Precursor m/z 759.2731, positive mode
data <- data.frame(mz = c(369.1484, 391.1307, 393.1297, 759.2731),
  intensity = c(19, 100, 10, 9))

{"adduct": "[2M+Na]+", "formula": "C17H24N2O5S", "instrument": "Bruker timsTOF Pro 2", "collision_energy": "20 eV", "ccs": "283.9"}
